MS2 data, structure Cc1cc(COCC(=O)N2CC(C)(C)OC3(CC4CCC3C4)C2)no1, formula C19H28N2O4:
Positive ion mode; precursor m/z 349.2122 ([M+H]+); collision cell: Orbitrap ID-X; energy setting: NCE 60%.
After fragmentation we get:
m/z 43.0177 I 15 (C2H3O+) / m/z 79.0539 I 71 (C6H7+) / m/z 91.0539 I 7 (C7H7+) / m/z 96.0441 I 3 (C5H6NO+) / m/z 105.0696 I 3 (C8H9+) / m/z 107.0852 I 10 (C8H11+) / m/z 114.0546 I 100 (C5H8NO2+) / m/z 126.0546 I 28 (C6H8NO2+)
